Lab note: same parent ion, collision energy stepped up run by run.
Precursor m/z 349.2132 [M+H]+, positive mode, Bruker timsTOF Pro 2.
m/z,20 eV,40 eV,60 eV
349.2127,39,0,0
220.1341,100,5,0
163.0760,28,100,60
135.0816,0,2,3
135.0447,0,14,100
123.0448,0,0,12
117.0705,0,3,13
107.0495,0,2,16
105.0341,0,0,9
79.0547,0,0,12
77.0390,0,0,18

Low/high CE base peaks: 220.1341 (C13H18NO2+) / 135.0447 (C8H7O2+).
{"formula": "C19H28N2O4", "smiles": "CC(C)(NCc1cccc2c1OCCCO2)C(=O)N1CCC(O)CC1"}
